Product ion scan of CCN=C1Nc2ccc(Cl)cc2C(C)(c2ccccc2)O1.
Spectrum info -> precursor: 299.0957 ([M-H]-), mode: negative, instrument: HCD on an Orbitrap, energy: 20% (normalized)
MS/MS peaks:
192.081 22 C14H10N-
226.042 332 C14H9ClN-
228.058 999 C14H11ClN-
